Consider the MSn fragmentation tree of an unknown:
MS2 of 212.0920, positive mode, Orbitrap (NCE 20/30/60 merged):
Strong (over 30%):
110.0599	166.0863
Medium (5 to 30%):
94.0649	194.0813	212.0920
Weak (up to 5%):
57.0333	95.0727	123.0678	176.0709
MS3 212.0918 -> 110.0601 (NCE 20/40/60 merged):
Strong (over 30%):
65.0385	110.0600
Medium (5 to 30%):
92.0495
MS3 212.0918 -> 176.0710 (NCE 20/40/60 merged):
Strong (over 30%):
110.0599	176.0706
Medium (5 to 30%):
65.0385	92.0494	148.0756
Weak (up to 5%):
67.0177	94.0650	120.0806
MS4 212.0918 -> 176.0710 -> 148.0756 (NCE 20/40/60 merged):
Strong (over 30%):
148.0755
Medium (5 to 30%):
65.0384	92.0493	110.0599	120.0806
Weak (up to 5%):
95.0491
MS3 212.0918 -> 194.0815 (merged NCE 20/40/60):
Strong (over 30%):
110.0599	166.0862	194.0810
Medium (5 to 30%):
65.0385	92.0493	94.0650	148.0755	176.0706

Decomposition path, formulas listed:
C10H14NO4+ -(C4H6O3)-> C6H8NO+
C10H14NO4+ -(H4O2)-> C10H10NO2+ -(CO)-> C9H10NO+
C10H14NO4+ -(H2O)-> C10H12NO3+
1. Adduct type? [M+H]+
2. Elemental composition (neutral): C10H13NO4
3. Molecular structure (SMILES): Cc1ccn(CC(C)(O)C(=O)O)c(=O)c1
